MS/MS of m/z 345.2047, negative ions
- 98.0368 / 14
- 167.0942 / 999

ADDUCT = [M-H]-
CANDIDATE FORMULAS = C9H28ClFN10O (-0.1 ppm), C17H26N6O2 (+0.7 ppm), C14H30ClF3N4 (+2.5 ppm), C16H30F4O3 (-3.3 ppm), C12H26F4N6O (+4.5 ppm); 26 CHNOPSFCl formulas within 10 ppm
FORMULA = C17H26N6O2
FRAGMENTS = 167.0942 C7H11N4O-
SMILES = CCC(CC)n1ncc(C(=O)N2CCCC(c3nc(=O)[nH][nH]3)C2)c1C
INSTRUMENT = Bruker timsTOF Pro 2
COLLISION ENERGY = 60 eV
CCS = 181.9
